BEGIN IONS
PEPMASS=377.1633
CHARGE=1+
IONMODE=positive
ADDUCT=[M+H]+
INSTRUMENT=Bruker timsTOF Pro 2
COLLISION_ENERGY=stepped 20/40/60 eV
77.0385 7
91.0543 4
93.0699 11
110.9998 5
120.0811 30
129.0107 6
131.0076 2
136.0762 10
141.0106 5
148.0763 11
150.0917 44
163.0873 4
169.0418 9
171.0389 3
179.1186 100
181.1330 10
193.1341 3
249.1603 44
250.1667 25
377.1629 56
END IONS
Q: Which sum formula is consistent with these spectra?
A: C20H25ClN2O3
Q: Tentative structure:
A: COc1c(C)cnc(CN(C)C(=O)C(C)(C)Oc2ccc(Cl)cc2)c1C
